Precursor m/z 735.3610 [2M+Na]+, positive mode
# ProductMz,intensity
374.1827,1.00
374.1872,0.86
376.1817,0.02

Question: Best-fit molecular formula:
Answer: C19H24N4O3
Question: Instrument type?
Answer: Bruker timsTOF Pro 2
Question: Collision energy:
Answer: 20 eV
Question: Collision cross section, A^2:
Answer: 270.3
